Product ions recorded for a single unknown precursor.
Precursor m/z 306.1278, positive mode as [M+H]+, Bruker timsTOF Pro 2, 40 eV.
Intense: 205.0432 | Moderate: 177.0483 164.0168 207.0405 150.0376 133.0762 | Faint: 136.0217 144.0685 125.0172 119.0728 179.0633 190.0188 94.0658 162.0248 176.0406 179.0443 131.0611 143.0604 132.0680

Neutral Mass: 305.1198
Precursor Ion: C15H20N3O2S+
Fragments: 205.0432 C10H9N2OS+; 177.0483 C9H9N2S+; 133.0762 C8H9N2+
Formula: C15H19N3O2S
Rdbe: 8
Groups: amide, alcohol, thiazole
Smiles: Cc1cc(C(=O)N(CCO)C2CC2)c(C)n1-c1nccs1
Name: N-cyclopropyl-N-(2-hydroxyethyl)-2,5-dimethyl-1-(1,3-thiazol-2-yl)-1H-pyrrole-3-carboxamide
